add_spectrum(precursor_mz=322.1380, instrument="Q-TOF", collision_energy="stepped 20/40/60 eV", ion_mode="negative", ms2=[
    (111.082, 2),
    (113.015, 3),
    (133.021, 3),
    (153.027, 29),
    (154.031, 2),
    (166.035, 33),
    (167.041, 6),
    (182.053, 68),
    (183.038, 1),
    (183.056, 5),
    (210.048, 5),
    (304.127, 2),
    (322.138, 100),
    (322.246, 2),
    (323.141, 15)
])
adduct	[M-H]-
neutral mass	323.1445
formula	C16H19F2N3O2
rdbe	8
smiles	O=C(NCc1nc2c(F)c(F)ccc2[nH]1)C(O)C1CCCCC1
